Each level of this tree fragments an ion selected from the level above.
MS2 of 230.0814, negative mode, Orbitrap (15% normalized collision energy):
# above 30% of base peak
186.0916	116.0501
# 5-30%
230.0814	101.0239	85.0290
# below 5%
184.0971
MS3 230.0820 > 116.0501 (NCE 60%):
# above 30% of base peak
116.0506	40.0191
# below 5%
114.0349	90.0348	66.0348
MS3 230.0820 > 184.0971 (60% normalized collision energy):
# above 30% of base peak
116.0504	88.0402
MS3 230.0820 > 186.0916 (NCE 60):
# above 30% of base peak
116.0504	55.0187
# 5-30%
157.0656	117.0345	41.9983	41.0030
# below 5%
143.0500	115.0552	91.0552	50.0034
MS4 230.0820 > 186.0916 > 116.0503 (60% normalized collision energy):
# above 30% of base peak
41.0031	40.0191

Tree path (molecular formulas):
C13H12NO3- -(C5H6O3)-> C8H6N-
C13H12NO3- -(CO2)-> C12H12NO- -(C4H6O)-> C8H6N-
ADDUCT	[M-H]-
FORMULA	C13H13NO3
SMILES	O=C(O)C1(C(=O)N2Cc3ccccc3C2)CC1
